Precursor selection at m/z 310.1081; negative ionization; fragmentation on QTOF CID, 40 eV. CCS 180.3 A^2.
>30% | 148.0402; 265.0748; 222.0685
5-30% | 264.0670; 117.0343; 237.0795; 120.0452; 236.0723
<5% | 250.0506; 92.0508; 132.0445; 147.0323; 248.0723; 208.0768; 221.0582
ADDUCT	[M-H]-
FORMULA	C18H17NO4
RDBE	11
SMILES	Cc1cc(NC(=O)c2coc3ccccc23)ccc1OCCO
